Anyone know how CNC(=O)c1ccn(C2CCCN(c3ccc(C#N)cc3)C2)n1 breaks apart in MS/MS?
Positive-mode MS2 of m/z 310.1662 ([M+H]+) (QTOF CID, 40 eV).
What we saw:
185.1083;100 [C12H13N2+],
183.0926;19 [C12H11N2+],
157.0766;33 [C10H9N2+],
155.0609;5 [C10H7N2+],
143.0617;12 [C9H7N2+],
131.0611;10 [C8H7N2+],
129.0454;22 [C8H5N2+],
102.0347;5 [C7H4N+]
